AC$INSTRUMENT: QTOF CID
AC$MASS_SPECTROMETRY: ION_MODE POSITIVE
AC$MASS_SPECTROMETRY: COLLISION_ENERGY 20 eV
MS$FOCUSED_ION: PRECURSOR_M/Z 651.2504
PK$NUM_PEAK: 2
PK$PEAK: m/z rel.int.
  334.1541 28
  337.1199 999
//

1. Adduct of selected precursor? [2M+Na]+
2. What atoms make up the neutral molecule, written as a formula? C14H22N2O4S
3. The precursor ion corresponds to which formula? C28H44N4NaO8S2+
